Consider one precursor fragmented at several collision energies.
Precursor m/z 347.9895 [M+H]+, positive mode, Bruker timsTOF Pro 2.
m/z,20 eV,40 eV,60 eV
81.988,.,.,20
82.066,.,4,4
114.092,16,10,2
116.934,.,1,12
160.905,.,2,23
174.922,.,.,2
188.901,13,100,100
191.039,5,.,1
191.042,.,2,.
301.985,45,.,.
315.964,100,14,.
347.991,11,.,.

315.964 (C11H11BrNO3S+) rules the low-energy spectrum, and 188.901 (C5H2BrOS+) rules the high-energy one.
Neutral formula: C12H14BrNO4S. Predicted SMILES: COCC1(C(=O)O)CCCN1C(=O)c1cc(Br)cs1.
